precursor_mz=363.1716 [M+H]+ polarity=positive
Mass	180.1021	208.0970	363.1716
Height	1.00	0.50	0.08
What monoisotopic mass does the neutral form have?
362.1642
Formulas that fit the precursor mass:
C19H23FN2O4 (+0.4 ppm), C15H22N8OS (+1.6 ppm), C16H27ClF4O2 (+2.1 ppm), C12H20F2N8O3 (+4.6 ppm); 36 CHNOPSFCl formulas within 5 ppm
Elemental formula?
C19H23FN2O4
Label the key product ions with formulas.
208.0970 C11H14NO3+, 180.1021 C10H14NO2+
Resolved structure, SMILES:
CCOc1cc(F)ccc1NC(=O)C(C)N1C(=O)C2CCCCC2C1=O
Instrument:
Orbitrap ID-X
Which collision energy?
NCE 15%
